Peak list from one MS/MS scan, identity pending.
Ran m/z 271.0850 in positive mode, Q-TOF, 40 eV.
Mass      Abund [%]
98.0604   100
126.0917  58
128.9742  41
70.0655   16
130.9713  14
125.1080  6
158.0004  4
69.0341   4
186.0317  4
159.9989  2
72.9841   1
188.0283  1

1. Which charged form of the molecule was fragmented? [M+H]+
2. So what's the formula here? C12H15ClN2O3
3. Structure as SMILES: O=C(NCCCN1CCCC1=O)c1ccc(Cl)o1
4. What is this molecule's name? 5-chloro-N-[3-(2-oxopyrrolidin-1-yl)propyl]furan-2-carboxamide
